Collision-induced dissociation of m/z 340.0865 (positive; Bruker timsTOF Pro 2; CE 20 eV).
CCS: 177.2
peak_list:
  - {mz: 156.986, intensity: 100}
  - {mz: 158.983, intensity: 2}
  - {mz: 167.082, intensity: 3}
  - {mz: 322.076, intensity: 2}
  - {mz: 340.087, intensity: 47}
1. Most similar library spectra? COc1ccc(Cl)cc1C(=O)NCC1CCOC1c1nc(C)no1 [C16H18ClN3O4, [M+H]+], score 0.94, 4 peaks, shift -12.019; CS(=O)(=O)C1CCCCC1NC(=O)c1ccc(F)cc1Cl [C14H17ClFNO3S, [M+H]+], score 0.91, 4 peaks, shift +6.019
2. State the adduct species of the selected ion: [M+H]+
3. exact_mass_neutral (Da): 339.0786
4. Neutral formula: C15H15ClFN3O3
5. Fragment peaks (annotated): 156.986 C7H3ClFO+
6. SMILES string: O=C(NCc1nnc(C2CCCOC2)o1)c1ccc(F)cc1Cl
